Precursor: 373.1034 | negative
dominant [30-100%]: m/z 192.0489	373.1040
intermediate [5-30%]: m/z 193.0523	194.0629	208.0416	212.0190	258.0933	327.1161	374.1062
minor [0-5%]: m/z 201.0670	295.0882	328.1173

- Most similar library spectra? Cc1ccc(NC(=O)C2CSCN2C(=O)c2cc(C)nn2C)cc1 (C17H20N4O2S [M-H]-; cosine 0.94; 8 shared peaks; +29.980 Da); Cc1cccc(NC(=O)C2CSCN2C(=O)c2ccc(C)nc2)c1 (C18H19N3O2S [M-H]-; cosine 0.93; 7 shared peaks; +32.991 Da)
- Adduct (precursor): [M-H]-
- What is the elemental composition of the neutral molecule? C19H19FN2O3S
- What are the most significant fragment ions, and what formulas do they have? 327.1161 C18H16FN2O3-, 295.0882 C17H12FN2O2-, 212.0190 C9H7FNO2S-, 208.0416 C10H7FNO3-, 201.0670 C11H9N2O2-, 194.0629 C10H9FNO2-, 192.0489 C10H10NOS-
- SMILES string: COc1ccc(F)cc1C(=O)N1CSCC1C(=O)Nc1cccc(C)c1
- Compound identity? 3-(5-fluoro-2-methoxybenzoyl)-N-(3-methylphenyl)-1,3-thiazolidine-4-carboxamide
- Instrument: Bruker timsTOF Pro 2
- Which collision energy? 20 eV
- CCS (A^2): 186.5
